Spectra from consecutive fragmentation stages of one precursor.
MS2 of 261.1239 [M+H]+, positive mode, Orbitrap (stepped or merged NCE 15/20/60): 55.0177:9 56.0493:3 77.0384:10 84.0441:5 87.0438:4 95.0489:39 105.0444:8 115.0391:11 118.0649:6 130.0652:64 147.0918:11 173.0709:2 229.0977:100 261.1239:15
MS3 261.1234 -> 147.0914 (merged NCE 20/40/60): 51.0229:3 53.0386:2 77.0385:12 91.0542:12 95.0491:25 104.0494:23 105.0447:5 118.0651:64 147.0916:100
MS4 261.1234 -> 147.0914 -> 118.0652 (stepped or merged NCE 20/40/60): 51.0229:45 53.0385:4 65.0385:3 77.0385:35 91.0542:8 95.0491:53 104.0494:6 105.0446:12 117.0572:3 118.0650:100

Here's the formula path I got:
C14H17N2O3+ -(C5H6O3)-> C9H11N2+ -(CH3N)-> C8H8N+
{"formula": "C14H16N2O3", "smiles": "C(CC(=O)N1CCC(c2ccccc2)=N1)C(=O)OC"}
